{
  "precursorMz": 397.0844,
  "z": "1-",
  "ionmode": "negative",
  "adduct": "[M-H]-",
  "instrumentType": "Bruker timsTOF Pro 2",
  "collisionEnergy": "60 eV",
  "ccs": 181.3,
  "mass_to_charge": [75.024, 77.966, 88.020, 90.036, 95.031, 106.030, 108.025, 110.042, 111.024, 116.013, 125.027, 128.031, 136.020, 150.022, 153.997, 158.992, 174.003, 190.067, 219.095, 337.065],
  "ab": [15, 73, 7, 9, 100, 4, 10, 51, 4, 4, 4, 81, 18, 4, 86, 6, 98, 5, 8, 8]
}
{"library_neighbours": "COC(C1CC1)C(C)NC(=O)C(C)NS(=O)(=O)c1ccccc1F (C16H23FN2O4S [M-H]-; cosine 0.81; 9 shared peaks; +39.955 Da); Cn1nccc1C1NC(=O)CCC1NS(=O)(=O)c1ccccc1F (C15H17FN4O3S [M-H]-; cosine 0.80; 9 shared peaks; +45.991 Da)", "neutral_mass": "398.0912", "formula": "C18H17F3N2O3S", "precursor_ion": "C18H16F3N2O3S-", "fragments": "174.003 C6H5FNO2S-; 153.997 C6H4NO2S-; 136.020 C7H3FNO-; 128.031 C6H4F2N-; 110.042 C6H5FN-; 95.031 C6H4F-; 77.966 NO2S-; 75.024 C6H3-", "smiles": "c1cccc(F)c1S(=O)(=O)N1CCC(C(=O)Nc2cccc(F)c2F)CC1"}
